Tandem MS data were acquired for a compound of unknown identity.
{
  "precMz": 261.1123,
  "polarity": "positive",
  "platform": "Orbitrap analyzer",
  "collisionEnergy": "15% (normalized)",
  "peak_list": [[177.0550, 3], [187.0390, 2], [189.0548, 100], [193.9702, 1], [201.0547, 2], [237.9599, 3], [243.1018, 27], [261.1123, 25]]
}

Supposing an [M+H-H2O]+ ion, M works out to 261.1123 + 17.0033 = 278.1156 Da.
Filtering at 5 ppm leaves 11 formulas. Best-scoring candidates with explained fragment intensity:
C15H18O5 +0.6 ppm, 97%
C13H20F2O2S +1.4 ppm, 97%
C9H19N4O4P +4.3 ppm, 76%
Candidate C15H18O5 preferred (+0.6 ppm, RDBE 7); candidates such as C13H20F2O2S achieve the same coverage only with more heteroatom kinds.
Key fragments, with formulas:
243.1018 C15H15O3+, loss of water (H2O)
189.0548 C11H9O3+, loss of C4H8O
Which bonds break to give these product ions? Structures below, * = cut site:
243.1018 *C(Cc1c(OC)ccc2ccc(=O)oc12)C(*)(C)C
189.0548 *Cc1c(OC)ccc2ccc(=O)oc12
The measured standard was Meranzin (C15H18O5), SMILES O=c1ccc2ccc(OC)c(CC(O)C(C)(C)O)c2o1.
Which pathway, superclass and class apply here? Shikimates and Phenylpropanoids > Coumarins > Simple coumarins
